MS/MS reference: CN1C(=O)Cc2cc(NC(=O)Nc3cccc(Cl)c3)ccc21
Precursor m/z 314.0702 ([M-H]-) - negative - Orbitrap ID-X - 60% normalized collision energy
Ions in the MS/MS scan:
41.9980(13.0) 126.0108(59.2) 146.0477(100.0) 161.0713(32.6) 172.0272(22.7)
187.0500(53.9)
